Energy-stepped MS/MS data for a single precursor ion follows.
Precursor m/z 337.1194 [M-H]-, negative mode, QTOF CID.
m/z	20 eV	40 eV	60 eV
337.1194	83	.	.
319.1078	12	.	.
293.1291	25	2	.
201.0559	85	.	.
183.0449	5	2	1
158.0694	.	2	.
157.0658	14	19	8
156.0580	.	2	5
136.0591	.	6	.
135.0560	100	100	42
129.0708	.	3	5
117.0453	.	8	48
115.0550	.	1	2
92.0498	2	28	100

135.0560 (C7H7N2O-) is most intense at low collision energy but is overtaken by 92.0498 (C6H6N-) at high collision energy.
1. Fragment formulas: 319.1078 C19H15N2O3-, 293.1291 C18H17N2O2-, 201.0559 C12H9O3-, 157.0658 C11H9O-, 135.0560 C7H7N2O-, 117.0453 C7H5N2-, 92.0498 C6H6N-
2. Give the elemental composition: C19H18N2O4
3. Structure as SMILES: NC(=O)c1ccc(NC(=O)CC2(C(=O)O)Cc3ccccc3C2)cc1
